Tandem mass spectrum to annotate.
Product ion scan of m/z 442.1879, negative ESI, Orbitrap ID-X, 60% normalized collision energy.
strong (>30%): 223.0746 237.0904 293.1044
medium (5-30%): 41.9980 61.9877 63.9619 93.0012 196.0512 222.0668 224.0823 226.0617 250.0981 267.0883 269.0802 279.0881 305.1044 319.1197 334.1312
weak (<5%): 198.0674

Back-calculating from [M-H]-, 442.1879 + 1.0073 yields a neutral mass of 443.1952 Da.
The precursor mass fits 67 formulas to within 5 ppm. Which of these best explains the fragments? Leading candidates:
C21H29F3N3O2P +0.5 ppm, 93%
C20H26ClN9O +0.7 ppm, 93%
C19H26N9O2P +1.1 ppm, 93%
C25H25N5O3 -1.3 ppm, 96%
C18H30F4N3O3P -2.1 ppm, 95%
The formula C25H25N5O3 best accounts for the observed fragments, at -1.3 ppm and RDBE 16.
Identify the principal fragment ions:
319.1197 C18H15N4O2-, loss of C7H9NO
305.1044 C17H13N4O2-, loss of C8H11NO
293.1044 C16H13N4O2-, loss of C9H11NO
223.0746 C13H9N3O-, loss of C12H15N2O2
222.0668 C13H8N3O-, loss of C12H16N2O2
Fragments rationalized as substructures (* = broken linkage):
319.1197 *CCN(CC*)C(=O)c1c[nH]c2c(c(C)nn2-c2ccccc2)c1=O
223.0746 *c1c[nH]c2c(c(C)nn2-c2ccccc2)c1=O
222.0668 *c1c[nH]c2c(c(C)nn2-c2ccccc2)c1=O
Structure: COc1ccccc1N1CCN(C(=O)c2c[nH]c3c(c(C)nn3-c3ccccc3)c2=O)CC1 (C25H25N5O3).
